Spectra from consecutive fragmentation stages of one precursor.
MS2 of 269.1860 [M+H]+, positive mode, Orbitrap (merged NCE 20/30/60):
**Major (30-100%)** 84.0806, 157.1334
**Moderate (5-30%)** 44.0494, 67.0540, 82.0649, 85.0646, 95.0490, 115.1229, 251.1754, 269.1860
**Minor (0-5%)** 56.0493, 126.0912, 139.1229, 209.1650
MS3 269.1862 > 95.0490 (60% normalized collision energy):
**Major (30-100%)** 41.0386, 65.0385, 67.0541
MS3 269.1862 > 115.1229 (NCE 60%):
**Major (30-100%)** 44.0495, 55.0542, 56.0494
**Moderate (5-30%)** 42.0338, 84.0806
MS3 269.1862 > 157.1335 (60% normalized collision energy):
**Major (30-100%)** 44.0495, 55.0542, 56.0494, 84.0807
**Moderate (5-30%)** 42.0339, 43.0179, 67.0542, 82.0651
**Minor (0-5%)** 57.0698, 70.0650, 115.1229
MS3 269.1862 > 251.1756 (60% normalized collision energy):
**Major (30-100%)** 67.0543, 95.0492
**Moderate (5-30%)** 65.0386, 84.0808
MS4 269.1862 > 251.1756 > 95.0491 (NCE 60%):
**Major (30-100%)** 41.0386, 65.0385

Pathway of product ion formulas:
C14H25N2O3+ -(C8H18N2O2)-> C6H7O+
C14H25N2O3+ -(C8H10O3)-> C6H15N2+
C14H25N2O3+ -(C6H8O2)-> C8H17N2O+
C14H25N2O3+ -(H2O)-> C14H23N2O2+ -(C8H16N2O)-> C6H7O+
Question: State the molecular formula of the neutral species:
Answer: C14H24N2O3
Question: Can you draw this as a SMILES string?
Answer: CC(=O)N1CCC(CN(C)C(=O)C2(O)CCCC2)C1
